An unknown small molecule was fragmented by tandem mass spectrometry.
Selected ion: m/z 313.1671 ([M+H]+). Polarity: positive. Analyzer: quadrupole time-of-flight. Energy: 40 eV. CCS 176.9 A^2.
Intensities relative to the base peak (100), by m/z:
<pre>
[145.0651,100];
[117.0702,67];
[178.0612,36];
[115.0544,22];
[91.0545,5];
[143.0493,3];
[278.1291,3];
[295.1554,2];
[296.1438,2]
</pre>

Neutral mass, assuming [M+H]+: 313.1671 - 1.0073 = 312.1598 Da.
Mass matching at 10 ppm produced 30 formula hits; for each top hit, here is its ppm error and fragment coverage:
C14H21FN4O3 +0.2 ppm, 96%
C8H22FN8O2P +3.5 ppm, 82%
C17H20N4O2 +3.8 ppm, 98%
C14H24N4O2S -7.0 ppm, 97%
C10H17FN10O +8.8 ppm, 82%
The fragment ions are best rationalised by C17H20N4O2 (delta +3.8 ppm, RDBE 10).
Fragment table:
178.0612 C8H8N3O2+, loss of C9H13N
145.0651 C10H9O+, loss of C7H12N4O
143.0493 C10H7O+, loss of C7H14N4O
117.0702 C9H9+, loss of C8H12N4O2
115.0544 C9H7+, loss of C8H14N4O2
91.0545 C7H7+, loss of C10H14N4O2; benzyl/tropylium
Interpreted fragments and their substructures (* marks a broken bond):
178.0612 *C(=O)Nc1c(C(C)C)n[nH]c1C(*)=O
145.0651 *C(=O)c1cccc2c1CCC2
143.0493 *C(=O)c1cccc2c1CCC2
117.0702 *c1cccc2c1CCC2
Hence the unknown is CC(C)c1n[nH]c(C(N)=O)c1NC(=O)c1cccc2c1CCC2, corresponding to C17H20N4O2.
